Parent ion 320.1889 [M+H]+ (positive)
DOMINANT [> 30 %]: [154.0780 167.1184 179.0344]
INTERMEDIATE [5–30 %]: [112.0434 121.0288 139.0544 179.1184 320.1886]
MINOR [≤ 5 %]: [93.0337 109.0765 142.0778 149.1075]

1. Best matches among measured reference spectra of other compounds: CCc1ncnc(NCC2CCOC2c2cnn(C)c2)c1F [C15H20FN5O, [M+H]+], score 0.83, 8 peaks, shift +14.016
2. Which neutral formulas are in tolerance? C15H29NO4S (-0.3 ppm), C13H23F2N5O2 (-1.1 ppm), C16H22FN5O (+2.5 ppm); 16 CHNOPSFCl formulas within 10 ppm
3. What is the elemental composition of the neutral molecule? C16H22FN5O
4. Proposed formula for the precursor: C16H23FN5O+
5. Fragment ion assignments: 179.1184 C10H15N2O+, 167.1184 C9H15N2O+, 154.0780 C7H9FN3+, 149.1075 C9H13N2+, 112.0434 C5H5FN2+, 109.0765 C6H9N2+
6. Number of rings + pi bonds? 8
7. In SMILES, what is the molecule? CCc1ncnc(NCC2CCOC2c2cnn(CC)c2)c1F
8. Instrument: Bruker timsTOF Pro 2
9. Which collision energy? stepped 20/40/60 eV
10. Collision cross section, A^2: 175.2
